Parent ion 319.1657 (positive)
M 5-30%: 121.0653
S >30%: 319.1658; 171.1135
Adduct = [M+H]+
Neutral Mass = 318.1580
Formula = C17H22N2O4
Smiles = Cc1ccc(CC(=O)N2CCC(CN3CCOC3=O)C2)cc1O
Instrument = Bruker timsTOF Pro 2
Collision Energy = 20 eV
Ccs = 175.3
